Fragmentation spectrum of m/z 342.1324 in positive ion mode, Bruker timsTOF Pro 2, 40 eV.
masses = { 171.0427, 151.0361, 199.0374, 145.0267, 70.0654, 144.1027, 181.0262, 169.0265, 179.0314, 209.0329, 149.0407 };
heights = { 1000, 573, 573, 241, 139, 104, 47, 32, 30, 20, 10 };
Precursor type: [M+H]+
Monoisotopic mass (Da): 341.1239
Possible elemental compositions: C14H20ClN5O3 (-1.0 ppm), C17H18F3NO3 (+3.7 ppm), C12H21F2N3O4S (+8.9 ppm); 57 CHNOPSFCl formulas within 10 ppm
Predicted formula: C17H18F3NO3
Can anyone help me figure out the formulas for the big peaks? 199.0374 C10H6F3O+, 171.0427 C9H6F3+, 145.0267 C7H4F3+, 144.1027 C7H14NO2+, 70.0654 C4H8N+
m/z 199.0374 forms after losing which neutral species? C7H13NO2
Degree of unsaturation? 8
Q: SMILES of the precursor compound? CCOC(=O)C1CCCN1C(=O)C1CC1c1cc(F)c(F)c(F)c1
